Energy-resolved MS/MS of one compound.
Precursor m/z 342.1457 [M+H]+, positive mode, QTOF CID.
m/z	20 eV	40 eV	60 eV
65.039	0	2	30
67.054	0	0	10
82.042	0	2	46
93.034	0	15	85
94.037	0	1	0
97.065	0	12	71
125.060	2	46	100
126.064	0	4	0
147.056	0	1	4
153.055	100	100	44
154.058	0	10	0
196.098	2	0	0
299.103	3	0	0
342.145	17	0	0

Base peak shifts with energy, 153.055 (C8H9O3+) first, then 125.060 (C7H9O2+) at the top of the ramp.
Question: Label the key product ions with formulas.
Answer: 153.055 C8H9O3+; 125.060 C7H9O2+; 97.065 C6H9O+; 93.034 C6H5O+; 65.039 C5H5+
Question: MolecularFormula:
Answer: C18H19N3O4
Question: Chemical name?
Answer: methyl 3-methyl-5-({methyl[(4-oxo-3,4-dihydroquinazolin-2-yl)methyl]amino}methyl)furan-2-carboxylate
Question: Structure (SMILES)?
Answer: COC(=O)c1oc(CN(C)Cc2nc3ccccc3c(=O)[nH]2)cc1C
